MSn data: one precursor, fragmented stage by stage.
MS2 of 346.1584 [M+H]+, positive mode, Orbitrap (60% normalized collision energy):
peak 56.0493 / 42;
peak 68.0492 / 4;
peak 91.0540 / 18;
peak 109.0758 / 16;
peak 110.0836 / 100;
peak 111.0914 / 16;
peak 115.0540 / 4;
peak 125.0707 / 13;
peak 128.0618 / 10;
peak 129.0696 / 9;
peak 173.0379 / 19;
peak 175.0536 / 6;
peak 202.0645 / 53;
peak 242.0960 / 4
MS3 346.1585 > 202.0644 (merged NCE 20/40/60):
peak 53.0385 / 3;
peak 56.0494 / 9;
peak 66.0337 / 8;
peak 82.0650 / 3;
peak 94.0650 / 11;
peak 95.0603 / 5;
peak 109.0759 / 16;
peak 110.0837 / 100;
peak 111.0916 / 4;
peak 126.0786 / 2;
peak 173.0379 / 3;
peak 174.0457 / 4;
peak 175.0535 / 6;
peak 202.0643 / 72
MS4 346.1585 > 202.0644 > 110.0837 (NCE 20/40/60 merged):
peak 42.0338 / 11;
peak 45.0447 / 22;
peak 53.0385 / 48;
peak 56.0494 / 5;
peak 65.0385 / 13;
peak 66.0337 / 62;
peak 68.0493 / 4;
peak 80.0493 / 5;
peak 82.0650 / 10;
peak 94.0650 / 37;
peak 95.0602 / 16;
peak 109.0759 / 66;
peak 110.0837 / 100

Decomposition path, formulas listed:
C18H24N3O2S+ -(C11H12)-> C7H12N3O2S+ -(CH2NO2S)-> C6H10N2+
formula: C18H23N3O2S
smiles: Cc1nn(C)c(C)c1S(=O)(=O)N1CC2(CC(c3ccccc3)C2)C1
name: 6-phenyl-2-[(1,3,5-trimethyl-1H-pyrazol-4-yl)sulfonyl]-2-azaspiro[3.3]heptane
